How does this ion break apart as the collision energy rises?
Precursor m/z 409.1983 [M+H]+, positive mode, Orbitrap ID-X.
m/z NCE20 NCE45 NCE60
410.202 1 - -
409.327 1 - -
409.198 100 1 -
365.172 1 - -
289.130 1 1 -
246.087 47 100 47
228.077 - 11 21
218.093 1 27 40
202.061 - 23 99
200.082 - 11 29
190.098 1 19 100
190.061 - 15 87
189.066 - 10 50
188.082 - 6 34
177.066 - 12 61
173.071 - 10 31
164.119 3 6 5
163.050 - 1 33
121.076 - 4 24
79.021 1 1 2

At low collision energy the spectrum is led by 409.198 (C21H25N6O3+); at high energy, 190.098 (C10H12N3O+) takes over.
Which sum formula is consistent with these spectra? C21H24N6O3
Any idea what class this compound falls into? Diazinanes / Piperazines
Report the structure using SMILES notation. Cc1oc2ncnc(N3CCOCC3)c2c1C(=O)N1CCN(c2ccccn2)CC1
What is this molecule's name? 4-{6-METHYL-5-[4-(PYRIDIN-2-YL)PIPERAZINE-1-CARBONYL]FURO[2,3-D]PYRIMIDIN-4-YL}MORPHOLINE
